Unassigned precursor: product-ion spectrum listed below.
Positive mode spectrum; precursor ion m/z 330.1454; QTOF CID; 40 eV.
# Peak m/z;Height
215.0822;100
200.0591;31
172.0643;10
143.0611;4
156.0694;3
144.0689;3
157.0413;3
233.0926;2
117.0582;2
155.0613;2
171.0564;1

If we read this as [M+H]+, the neutral should be 330.1454 - 1.0073 = 329.1381 Da.
Accurate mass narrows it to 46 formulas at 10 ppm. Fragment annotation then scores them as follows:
C17H19N3O4 +1.7 ppm, 100%
C9H23N5O6S +3.7 ppm, 93%
C11H20N7O3P +4.9 ppm, 97%
C15H16FN7O -5.8 ppm, 99%
C10H16FN9O3 +6.4 ppm, 98%
Coverage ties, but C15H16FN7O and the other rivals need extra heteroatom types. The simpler C17H19N3O4 is right (+1.7 ppm; RDBE 10).
Major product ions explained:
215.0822 C12H11N2O2+, loss of C5H9NO2
200.0591 C11H8N2O2+, loss of C6H12NO2
172.0643 C10H8N2O+, loss of C7H12NO3
156.0694 C10H8N2+, loss of C7H12NO4
143.0611 C9H7N2+, loss of C8H13NO4
Cleaved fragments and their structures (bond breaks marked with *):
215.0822 *C(=O)c1ccn(-c2cc(C)ccc2OC)n1
156.0694 *c1ccn(-c2cc(C)ccc2*)n1
This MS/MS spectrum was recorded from COc1ccc(C)cc1-n1ccc(C(=O)N2CCCC2C(=O)O)n1, which has the formula C17H19N3O4.
A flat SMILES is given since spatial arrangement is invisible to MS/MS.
